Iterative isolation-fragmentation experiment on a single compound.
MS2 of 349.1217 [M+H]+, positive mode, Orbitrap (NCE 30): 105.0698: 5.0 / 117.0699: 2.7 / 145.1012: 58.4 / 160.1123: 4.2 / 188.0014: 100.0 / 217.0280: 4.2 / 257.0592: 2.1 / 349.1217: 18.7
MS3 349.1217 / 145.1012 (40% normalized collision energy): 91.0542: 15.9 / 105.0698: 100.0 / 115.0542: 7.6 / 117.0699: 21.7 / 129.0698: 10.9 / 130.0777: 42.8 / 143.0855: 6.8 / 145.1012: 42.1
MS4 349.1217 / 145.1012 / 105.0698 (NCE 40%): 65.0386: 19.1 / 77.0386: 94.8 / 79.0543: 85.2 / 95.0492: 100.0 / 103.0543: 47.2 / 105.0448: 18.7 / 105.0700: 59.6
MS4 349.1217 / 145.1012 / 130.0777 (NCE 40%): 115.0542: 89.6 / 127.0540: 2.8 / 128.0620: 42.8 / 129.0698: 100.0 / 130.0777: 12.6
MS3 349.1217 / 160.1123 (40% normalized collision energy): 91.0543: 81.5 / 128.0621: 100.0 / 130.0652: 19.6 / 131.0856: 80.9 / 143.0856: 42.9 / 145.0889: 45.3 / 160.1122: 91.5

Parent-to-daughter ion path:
C17H21N2O4S+, minus C6H8N2O4S gives C11H13+, minus C3H4 gives C8H9+
C17H21N2O4S+, minus C6H8N2O4S gives C11H13+, minus CH3 gives C10H10+
C17H21N2O4S+, minus C6H7NO4S gives C11H14N+
{"formula": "C17H20N2O4S", "smiles": "CNS(=O)(=O)c1cc(C(=O)N2CCC(c3ccccc3C)C2)co1"}
